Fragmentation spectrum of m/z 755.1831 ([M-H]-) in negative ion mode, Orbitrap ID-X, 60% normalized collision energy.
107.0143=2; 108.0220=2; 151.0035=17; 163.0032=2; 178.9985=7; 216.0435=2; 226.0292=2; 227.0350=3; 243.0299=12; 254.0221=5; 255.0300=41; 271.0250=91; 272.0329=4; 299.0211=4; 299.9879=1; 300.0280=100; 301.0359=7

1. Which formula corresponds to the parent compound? C36H36O18
2. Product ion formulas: 301.0359 C15H9O7-; 300.0280 C15H8O7-; 272.0329 C14H8O6-; 271.0250 C14H7O6-; 255.0300 C14H7O5-; 254.0221 C14H6O5-; 243.0299 C13H7O5-; 151.0035 C7H3O4-
3. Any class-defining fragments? 151.0035 = flavonoid A-ring RDA ion (1,3A-)
4. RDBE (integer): 19
5. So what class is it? Flavonoids
6. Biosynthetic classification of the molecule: Shikimates and Phenylpropanoids; Flavonoids
7. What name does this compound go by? Quercetin 3-O-[2''-O-(6'''-O-p-coumaroyl)-b-D-glucopyranosyl]-a-L-rhamnopyranoside
8. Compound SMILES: CC1OC(Oc2c(-c3ccc(O)c(O)c3)oc3cc(O)cc(O)c3c2=O)C(OC2OC(COC(=O)C=Cc3ccc(O)cc3)C(O)C(O)C2O)C(O)C1O
9. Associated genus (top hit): Ginkgo
